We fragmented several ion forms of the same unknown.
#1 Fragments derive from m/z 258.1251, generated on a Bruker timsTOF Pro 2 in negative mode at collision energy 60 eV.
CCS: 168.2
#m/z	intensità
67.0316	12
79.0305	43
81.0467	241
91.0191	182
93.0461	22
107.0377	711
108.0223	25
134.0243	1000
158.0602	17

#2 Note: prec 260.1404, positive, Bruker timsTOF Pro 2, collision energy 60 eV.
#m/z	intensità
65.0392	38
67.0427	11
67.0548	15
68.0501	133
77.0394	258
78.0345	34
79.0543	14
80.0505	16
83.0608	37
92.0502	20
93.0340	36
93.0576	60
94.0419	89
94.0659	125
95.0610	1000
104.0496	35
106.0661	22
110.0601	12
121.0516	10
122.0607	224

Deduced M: 259.1324 from 258.1251 as [M-H]-, 259.1331 from 260.1404 as [M+H]+.
Question: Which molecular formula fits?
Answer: C14H17N3O2
Question: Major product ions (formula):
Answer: from the [M-H]- precursor, 134.0243 C7H4NO2-, 107.0377 C6H5NO-, 91.0191 C6H3O-, 81.0467 C4H5N2-, 79.0305 C4H3N2-
Question: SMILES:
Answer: C(C(=O)Nc1cccc(OCC)c1)n1cc(C)cn1
